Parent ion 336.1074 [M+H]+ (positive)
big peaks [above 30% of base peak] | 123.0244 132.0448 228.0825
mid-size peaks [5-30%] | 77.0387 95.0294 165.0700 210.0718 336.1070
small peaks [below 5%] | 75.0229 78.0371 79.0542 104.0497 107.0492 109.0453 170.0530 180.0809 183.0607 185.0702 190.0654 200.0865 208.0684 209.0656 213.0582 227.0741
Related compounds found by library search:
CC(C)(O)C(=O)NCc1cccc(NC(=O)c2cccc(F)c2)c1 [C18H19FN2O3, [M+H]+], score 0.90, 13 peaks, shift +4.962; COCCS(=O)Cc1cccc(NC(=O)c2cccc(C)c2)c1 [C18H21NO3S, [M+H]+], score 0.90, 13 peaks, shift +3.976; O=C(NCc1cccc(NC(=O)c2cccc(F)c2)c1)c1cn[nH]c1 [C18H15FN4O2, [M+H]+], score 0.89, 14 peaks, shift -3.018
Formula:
C17H18FNO3S
Identify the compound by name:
3-fluoro-N-{3-[(propane-2-sulfonyl)methyl]phenyl}benzamide
Tentative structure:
CC(C)S(=O)(=O)Cc1cccc(NC(=O)c2cccc(F)c2)c1
Which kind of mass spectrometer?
Bruker timsTOF Pro 2
CE:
stepped 20/40/60 eV
Collision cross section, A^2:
176.7
